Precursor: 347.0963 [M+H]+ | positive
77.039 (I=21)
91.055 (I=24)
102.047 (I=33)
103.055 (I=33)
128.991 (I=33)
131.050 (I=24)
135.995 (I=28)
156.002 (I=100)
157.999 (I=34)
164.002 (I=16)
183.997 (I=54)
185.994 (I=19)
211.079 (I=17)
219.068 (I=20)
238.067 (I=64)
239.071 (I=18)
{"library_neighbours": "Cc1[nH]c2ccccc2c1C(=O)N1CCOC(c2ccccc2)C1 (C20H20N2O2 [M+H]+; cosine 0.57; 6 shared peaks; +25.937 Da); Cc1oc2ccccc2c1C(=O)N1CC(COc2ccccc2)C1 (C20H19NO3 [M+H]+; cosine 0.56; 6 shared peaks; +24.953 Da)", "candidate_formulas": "C9H19ClN4O8 (-0.3 ppm), C18H16ClFN2O2 (+1.7 ppm), C15H22O5S2 (-5.3 ppm), C9H20Cl2N6O4 (-9.5 ppm), C9H17F3N6OS2 (+9.5 ppm); 99 CHNOPSFCl formulas within 10 ppm", "formula": "C18H16ClFN2O2", "rdbe": "11", "smiles": "CN(C)Cc1c(C(=O)Nc2ccc(Cl)cc2F)oc2ccccc12", "instrument": "Bruker timsTOF Pro 2", "collision_energy": "60 eV", "ccs": "183.3"}
